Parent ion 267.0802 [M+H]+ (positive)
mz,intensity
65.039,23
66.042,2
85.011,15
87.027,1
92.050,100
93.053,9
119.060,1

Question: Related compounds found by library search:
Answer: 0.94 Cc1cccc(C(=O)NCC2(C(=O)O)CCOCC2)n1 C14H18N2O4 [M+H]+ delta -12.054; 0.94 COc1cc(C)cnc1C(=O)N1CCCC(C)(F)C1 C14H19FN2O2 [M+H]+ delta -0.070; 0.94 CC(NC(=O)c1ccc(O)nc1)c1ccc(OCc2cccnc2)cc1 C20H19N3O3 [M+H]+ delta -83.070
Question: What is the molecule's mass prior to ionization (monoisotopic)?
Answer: 266.0725
Question: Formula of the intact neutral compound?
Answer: C12H14N2O3S
Question: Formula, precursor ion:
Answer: C12H15N2O3S+
Question: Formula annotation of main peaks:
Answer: 92.050 C6H6N+, 85.011 C4H5S+
Question: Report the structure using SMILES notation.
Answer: Cc1cccc(C(=O)NC2(C(=O)O)CCSC2)n1
Question: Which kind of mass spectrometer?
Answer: Bruker timsTOF Pro 2
Question: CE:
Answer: 60 eV
Question: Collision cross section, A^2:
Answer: 162.0
